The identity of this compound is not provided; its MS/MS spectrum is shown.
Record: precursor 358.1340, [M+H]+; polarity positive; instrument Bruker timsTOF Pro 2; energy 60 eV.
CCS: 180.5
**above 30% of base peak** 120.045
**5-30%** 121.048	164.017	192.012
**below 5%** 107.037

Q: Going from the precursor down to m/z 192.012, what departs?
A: C8H14N4
Q: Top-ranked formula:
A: C17H19N5O2S
Q: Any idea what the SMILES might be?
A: Cc1ccc(-c2nc(C(=O)N3CCCC(Cn4ccnn4)C3)cs2)o1
Q: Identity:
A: 1-[2-(5-methylfuran-2-yl)-1,3-thiazole-4-carbonyl]-3-[(1H-1,2,3-triazol-1-yl)methyl]piperidine
